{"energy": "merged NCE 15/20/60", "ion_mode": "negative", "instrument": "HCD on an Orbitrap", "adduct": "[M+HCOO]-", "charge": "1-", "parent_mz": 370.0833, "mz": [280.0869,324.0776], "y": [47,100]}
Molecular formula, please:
C20H11N3O2
Can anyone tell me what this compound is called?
arcyriaflavin a
Which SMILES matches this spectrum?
O=C1NC(=O)c2c1c1c3ccccc3[nH]c1c1[nH]c3ccccc3c21
Taxonomic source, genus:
Lycogala
